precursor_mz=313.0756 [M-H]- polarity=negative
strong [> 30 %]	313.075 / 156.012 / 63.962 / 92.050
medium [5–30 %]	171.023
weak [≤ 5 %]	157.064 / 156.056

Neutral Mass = 314.0837
Candidate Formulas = C13H16FN2O4P (-0.9 ppm), C15H14N4O2S (-2.8 ppm), C16H20Cl2O2 (-3.7 ppm), C10H17F2N2O5P (-4.6 ppm), C8H19N4O5PS (+4.8 ppm); 32 CHNOPSFCl formulas within 5 ppm
Formula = C15H14N4O2S
Fragments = 171.023 C6H7N2O2S-; 157.064 C9H7N3-; 156.012 C6H6NO2S-; 92.050 C6H6N-; 63.962 O2S-
Class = Pyrazoles
Smiles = Nc1ccc(S(=O)(=O)Nc2ccnn2-c2ccccc2)cc1
Name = sulfaphenazole
Instrument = Orbitrap ID-X, MSn scans merged into one pseudo-MS2
Collision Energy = stepped or merged NCE 20/40/45/60
